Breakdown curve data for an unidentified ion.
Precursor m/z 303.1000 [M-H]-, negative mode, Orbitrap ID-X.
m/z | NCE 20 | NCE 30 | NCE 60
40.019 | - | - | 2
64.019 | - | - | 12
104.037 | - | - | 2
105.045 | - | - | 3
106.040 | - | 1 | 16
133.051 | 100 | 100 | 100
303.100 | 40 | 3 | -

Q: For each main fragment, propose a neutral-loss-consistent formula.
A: 133.051 C6H5N4-
Q: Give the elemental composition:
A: C16H12N6O
Q: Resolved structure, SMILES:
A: Cc1nnc2ccc(C(=O)Nc3cccc4ncccc34)nn12
